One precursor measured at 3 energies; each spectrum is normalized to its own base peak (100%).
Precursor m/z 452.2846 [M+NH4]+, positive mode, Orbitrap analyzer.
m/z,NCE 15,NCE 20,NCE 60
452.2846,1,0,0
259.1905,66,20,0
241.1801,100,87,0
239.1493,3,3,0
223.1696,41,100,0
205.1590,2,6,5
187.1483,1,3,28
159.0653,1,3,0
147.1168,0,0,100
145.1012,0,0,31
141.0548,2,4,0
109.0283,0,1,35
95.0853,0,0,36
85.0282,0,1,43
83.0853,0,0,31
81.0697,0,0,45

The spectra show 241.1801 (C14H25O3+) as the strongest signal at low energy, with 147.1168 (C11H15+) taking its place at high energy.
Question: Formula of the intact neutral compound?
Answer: C21H38O9
Question: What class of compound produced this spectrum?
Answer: Fatty Acyls / Fatty acyl glycosides
Question: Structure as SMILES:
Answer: COCC1OC(OC(CCCCCC(C)=O)CCCCCC(=O)O)C(O)C(O)C1O
